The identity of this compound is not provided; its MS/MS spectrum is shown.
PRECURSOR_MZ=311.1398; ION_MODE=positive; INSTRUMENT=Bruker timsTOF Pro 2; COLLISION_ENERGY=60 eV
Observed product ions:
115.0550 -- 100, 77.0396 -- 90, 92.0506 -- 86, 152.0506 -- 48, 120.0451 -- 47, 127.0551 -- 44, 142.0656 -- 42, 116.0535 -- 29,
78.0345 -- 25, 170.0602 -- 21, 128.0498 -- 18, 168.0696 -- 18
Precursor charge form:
[M+H]+
Composition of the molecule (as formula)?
C18H18N2O3
Predicted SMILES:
O=C(O)c1cc(C(=O)N(CC2CCC2)c2ccccc2)ccn1
